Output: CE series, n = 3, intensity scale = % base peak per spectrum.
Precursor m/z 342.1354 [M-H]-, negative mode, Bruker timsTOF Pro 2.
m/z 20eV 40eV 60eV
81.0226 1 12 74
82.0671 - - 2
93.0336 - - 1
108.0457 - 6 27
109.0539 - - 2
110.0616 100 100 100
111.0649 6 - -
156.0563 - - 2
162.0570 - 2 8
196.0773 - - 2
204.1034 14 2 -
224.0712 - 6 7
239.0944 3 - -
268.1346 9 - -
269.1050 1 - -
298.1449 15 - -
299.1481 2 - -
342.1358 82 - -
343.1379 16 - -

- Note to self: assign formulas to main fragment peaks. 298.1449 C18H20NO3-; 204.1034 C12H14NO2-; 110.0616 C6H8NO-; 108.0457 C6H6NO-; 81.0226 C4H3NO-
- Elemental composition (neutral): C19H21NO5
- What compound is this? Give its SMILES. O=C(O)c1cc(CNC(=O)C2CCCOC2c2ccccc2)oc1C
- Proper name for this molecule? 2-methyl-5-{[(2-phenyloxan-3-yl)formamido]methyl}furan-3-carboxylic acid
